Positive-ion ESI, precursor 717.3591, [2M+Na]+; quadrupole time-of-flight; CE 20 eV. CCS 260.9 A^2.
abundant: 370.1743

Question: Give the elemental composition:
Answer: C18H25N3O4
